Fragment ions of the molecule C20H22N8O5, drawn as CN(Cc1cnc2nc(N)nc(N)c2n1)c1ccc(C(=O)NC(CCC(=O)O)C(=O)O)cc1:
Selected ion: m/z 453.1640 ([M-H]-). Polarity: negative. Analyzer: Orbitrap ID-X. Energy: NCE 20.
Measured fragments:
m/z int annotation
453.1618 100 C20H21N8O5-
435.1515 9 C20H19N8O4-
409.1724 13 C19H21N8O3-
324.1199 84
128.0347 9 C5H6NO3-
